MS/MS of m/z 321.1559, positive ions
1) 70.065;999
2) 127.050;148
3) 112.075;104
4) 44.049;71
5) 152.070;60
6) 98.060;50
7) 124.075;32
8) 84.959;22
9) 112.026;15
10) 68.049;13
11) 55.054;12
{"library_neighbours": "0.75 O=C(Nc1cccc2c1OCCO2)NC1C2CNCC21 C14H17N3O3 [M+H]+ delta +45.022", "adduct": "[M+H]+", "candidate_formulas": "C15H20N4O4 (+0.5 ppm), C13H22F2N4OS (+1.2 ppm), C12H21FN4O5 (-3.0 ppm); 18 CHNOPSFCl formulas within 5 ppm", "formula": "C15H20N4O4", "fragments": "127.050 C5H7N2O2+, 112.075 C6H10NO+, 70.065 C4H8N+", "instrument": "Orbitrap ID-X", "collision_energy": "NCE 60%"}
